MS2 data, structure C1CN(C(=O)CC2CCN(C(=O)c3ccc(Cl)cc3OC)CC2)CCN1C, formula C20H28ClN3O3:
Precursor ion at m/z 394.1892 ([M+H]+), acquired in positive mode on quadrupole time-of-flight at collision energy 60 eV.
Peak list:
77.039: 37 C6H5+
111.000: 201 C6H4Cl+
113.016: 33 C6H6Cl+
125.987: 227
138.996: 23 C7H4ClO+
153.983: 76
169.006: 999 C8H6ClO2+
Ion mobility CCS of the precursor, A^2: 189.8
